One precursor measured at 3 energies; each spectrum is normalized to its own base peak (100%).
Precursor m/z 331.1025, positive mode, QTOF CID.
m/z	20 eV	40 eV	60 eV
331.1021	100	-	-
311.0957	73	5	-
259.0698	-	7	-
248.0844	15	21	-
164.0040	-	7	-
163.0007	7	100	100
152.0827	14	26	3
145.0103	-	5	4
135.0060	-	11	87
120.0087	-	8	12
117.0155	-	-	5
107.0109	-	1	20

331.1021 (C13H14F3N4O3+) is most intense at low collision energy but is overtaken by 163.0007 (C6H2F3O2+) at high collision energy.
What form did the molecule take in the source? [M+H]+. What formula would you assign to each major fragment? 311.0957 C13H13F2N4O3+, 163.0007 C6H2F3O2+, 135.0060 C5H2F3O+, 107.0109 C4H2F3+. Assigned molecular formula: C13H13F3N4O3. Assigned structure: O=C(c1ccoc1C(F)(F)F)N1CCCC(c2nnc(N)o2)C1. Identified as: 5-{1-[2-(trifluoromethyl)furan-3-carbonyl]piperidin-3-yl}-1,3,4-oxadiazol-2-amine.
